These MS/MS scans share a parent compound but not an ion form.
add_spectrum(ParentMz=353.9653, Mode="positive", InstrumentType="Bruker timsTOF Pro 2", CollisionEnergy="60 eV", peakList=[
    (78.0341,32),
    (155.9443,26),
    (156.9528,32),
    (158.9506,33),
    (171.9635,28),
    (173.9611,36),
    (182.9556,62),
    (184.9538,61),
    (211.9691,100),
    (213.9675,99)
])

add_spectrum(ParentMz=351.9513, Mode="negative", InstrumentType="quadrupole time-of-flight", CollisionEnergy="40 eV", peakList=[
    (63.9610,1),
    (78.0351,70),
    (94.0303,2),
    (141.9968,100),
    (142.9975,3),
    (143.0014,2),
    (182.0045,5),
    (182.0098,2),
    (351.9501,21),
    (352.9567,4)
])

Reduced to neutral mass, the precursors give 352.9580 from 353.9653 as [M+H]+; 352.9586 from 351.9513 as [M-H]-.
1. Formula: C11H8BrN5O2S
2. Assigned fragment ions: from the [M+H]+ precursor, 78.0341 C5H4N+
3. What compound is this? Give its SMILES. O=S(=O)(Nc1nc2ccc(Br)cn2n1)c1cccnc1
